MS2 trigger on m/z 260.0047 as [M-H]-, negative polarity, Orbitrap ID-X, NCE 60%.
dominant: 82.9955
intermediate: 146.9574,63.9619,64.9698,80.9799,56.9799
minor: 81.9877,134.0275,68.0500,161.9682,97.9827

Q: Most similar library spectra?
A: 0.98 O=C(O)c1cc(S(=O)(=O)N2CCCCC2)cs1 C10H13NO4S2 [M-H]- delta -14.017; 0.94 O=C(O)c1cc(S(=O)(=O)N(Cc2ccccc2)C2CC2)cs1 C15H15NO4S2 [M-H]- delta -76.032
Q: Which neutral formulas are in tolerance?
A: C11H10Cl2FNO (-1.4 ppm), C9H11NO4S2 (-3.7 ppm), C7H5F2N5O2S (-4.7 ppm); 15 CHNOPSFCl formulas within 5 ppm
Q: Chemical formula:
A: C9H11NO4S2
Q: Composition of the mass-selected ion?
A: C9H10NO4S2-
Q: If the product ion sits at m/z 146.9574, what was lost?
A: C5H7NO2
Q: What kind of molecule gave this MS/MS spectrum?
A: Thiophenes / Thiophene carboxylic acids and derivatives
Q: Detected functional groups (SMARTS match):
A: carboxylic acid; sulfonamide; pyrrolidine; thiophene
Q: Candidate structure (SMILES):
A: O=C(O)c1cc(S(=O)(=O)N2CCCC2)cs1
